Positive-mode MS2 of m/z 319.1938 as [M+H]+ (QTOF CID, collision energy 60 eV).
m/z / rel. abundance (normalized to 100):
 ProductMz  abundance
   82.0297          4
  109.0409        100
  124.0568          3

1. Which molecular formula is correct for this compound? C17H23FN4O
2. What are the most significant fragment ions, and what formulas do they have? 124.0568 C7H7FN+; 109.0409 C5H5N2O+
3. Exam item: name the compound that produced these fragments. N-[(1S)-1-(5-fluoropyridin-2-yl)ethyl]-5-methyl-1-(pentan-3-yl)-1H-pyrazole-4-carboxamide
4. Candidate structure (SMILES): CCC(CC)n1ncc(C(=O)NC(C)c2ccc(F)cn2)c1C
